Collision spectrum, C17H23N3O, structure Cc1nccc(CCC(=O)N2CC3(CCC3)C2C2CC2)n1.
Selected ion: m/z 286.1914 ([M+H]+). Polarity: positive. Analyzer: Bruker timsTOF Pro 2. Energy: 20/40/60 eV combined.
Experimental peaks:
m/z 77.039; 8 C6H5+ | 79.054; 10 C6H7+ | 80.051; 5 C5H6N+ | 93.070; 10 C7H9+ | 121.076; 100 C7H9N2+ | 149.071; 63 C8H9N2O+ | 166.098; 4 C8H12N3O+ | 286.191; 15 C17H24N3O+.
